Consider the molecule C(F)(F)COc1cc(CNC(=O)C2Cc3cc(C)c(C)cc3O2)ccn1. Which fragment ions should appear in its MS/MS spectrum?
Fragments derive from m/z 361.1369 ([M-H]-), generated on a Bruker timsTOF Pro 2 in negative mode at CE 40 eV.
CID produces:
Major [over 30%]: 147.0812 [C10H11O-] | Moderate [5 to 30%]: 93.0220 [C5H3NO-],118.0296 [C7H4NO-],121.0647 [C8H9O-],158.0410,175.0779 | Minor [up to 5%]: 92.0510 [C6H6N-],123.0550 [C6H7N2O-],145.0649 [C10H9O-],175.0700
CCS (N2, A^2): 196.9
